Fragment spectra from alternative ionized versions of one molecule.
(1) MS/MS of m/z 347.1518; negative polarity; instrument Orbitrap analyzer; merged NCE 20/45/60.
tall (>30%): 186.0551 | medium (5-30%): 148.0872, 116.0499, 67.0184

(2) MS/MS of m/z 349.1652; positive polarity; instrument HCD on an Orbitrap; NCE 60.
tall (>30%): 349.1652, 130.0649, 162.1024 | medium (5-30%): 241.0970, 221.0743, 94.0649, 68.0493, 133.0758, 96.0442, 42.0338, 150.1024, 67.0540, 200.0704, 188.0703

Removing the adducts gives 348.1591 from 347.1518 as [M-H]-; 348.1579 from 349.1652 as [M+H]+.
1. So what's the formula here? C20H20N4O2
2. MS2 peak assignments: from the [M+H]+ precursor, 241.0970 C14H13N2O2+, 162.1024 C9H12N3+, 130.0649 C9H8N+, 94.0649 C6H8N+, 68.0493 C4H6N+
3. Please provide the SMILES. Cc1cc(N2CC3C(=O)N(c4ccccc4)C(=O)C3C2)nc(C2CC2)n1
